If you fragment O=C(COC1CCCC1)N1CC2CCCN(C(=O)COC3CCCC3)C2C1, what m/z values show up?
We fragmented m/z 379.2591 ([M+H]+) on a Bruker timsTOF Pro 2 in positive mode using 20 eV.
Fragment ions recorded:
# above 30% of base peak
243.134 / 311.197 / 379.259
# 5-30%
185.129
CCS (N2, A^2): 195.3
